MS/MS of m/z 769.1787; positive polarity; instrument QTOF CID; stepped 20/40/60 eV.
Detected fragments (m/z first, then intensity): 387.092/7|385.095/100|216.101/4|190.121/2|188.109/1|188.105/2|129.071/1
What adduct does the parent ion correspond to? [2M+H]+. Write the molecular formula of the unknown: C16H15F3N4O2S. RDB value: 10. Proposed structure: O=C(Nc1nnc(C(F)(F)F)s1)N1CCOC2(CCc3ccccc32)C1.
